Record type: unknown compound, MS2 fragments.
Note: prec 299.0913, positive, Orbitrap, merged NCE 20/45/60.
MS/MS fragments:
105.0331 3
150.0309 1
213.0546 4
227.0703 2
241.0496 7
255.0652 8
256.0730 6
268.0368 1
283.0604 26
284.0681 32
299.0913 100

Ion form [M+H]+; neutral M computed as 299.0913 - 1.0073 = 298.0840.
The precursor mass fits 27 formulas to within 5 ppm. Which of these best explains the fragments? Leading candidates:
C17H14O5 -0.3 ppm, 100%
C15H16F2O2S +0.4 ppm, 100%
C8H16FN4O5P -0.7 ppm, 97%
C9H16ClFN4O4 -1.3 ppm, 97%
Candidate C17H14O5 preferred (-0.3 ppm, RDBE 11); candidates such as C15H16F2O2S achieve the same coverage only with more heteroatom kinds.
Going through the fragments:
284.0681 C16H12O5+, loss of a methyl radical (CH3)
283.0604 C16H11O5+, loss of CH4
256.0730 C15H12O4+, loss of C2H3O
255.0652 C15H11O4+, loss of C2H4O
241.0496 C14H9O4+, loss of C3H6O
Biosynthetic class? Shikimates and Phenylpropanoids / Flavonoids / Flavonols
Usual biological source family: Zingiberaceae
Everything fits 5-Hydroxy-3,7-dimethoxyflavone, C17H14O5, SMILES COc1cc(O)c2c(=O)c(OC)c(-c3ccccc3)oc2c1.
